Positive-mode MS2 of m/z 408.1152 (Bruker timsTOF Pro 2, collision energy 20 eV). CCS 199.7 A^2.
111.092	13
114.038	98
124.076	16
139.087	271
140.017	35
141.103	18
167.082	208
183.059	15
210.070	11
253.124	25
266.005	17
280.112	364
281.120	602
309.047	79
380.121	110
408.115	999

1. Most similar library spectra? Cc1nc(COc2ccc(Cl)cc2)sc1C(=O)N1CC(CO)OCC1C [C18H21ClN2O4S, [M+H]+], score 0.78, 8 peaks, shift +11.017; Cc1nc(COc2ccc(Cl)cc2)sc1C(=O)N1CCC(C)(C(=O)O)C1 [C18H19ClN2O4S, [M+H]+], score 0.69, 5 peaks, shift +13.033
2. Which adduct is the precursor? [M+H]+
3. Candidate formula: C19H22ClN3O3S
4. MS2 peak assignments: 380.121 C18H23ClN3O2S+, 309.047 C14H14ClN2O2S+, 167.082 C8H11N2O2+, 139.087 C7H11N2O+, 114.038 C5H8NS+
5. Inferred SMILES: s1c(COc2ccc(Cl)cc2)nc(C)c1C(=O)N1CCNC(=O)C1C(C)C
